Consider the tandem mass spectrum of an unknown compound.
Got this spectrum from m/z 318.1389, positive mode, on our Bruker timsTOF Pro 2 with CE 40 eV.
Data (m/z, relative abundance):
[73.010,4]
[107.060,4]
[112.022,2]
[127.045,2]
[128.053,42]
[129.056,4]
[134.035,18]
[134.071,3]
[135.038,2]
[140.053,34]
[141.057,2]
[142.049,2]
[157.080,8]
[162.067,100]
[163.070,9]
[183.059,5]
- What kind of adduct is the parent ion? [M+H]+
- Assign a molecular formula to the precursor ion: C15H20N5OS+
- Fragment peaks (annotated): 162.067 C8H8N3O+, 157.080 C7H13N2S+, 140.053 C7H10NS+, 134.035 C6H4N3O+, 128.053 C6H10NS+
- Loss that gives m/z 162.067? C7H12N2S
- Neutral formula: C15H19N5OS
- Molecular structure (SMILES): C1(c2ncc(NC(=O)NCC(C)c3ncc(C)s3)cn2)CC1
